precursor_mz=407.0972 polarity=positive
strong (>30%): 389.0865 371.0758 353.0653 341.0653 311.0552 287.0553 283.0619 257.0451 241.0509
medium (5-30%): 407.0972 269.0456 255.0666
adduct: [M+H]+
formula: C19H18O10
fragments: 311.0552 C17H11O6+; 287.0553 C15H11O6+; 283.0619 C16H11O5+; 269.0456 C15H9O5+; 257.0451 C14H9O5+; 255.0666 C15H11O4+; 241.0509 C14H9O4+
np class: Shikimates and Phenylpropanoids; Xanthones; Plant xanthones
groups: phenol, alcohol, benzene ring
smiles: Oc1c(C2OC(CO)C(O)C(O)C2O)c(O)cc2oc3ccc(O)cc3c(=O)c12
name: Neolancerin
instrument: Orbitrap ID-X
collision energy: stepped or merged NCE 15/20/60
